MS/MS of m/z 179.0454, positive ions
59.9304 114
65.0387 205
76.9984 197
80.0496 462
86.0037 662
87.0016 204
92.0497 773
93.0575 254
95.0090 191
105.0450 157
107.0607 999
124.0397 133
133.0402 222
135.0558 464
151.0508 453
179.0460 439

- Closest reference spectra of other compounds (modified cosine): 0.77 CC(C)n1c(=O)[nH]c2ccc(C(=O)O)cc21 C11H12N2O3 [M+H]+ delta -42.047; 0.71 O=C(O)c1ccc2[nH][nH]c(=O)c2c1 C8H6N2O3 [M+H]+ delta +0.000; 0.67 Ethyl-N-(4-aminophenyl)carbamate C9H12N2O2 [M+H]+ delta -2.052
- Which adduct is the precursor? [M+H]+
- what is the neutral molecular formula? C8H6N2O3
- Identify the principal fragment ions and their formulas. 151.0508 C7H7N2O2+; 135.0558 C7H7N2O+; 107.0607 C6H7N2+
- What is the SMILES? c12cc(C(=O)O)ccc1[nH]c(=O)[nH]2
- MS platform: Orbitrap ID-X
- CE: NCE 45
